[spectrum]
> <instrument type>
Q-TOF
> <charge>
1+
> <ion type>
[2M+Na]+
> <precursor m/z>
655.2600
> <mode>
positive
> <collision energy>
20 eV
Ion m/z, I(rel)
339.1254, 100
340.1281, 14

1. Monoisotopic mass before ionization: 316.1358
2. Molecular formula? C16H20N4OS
3. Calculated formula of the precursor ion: C32H40N8NaO2S2+
4. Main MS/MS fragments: 339.1254 C16H20N4NaOS+
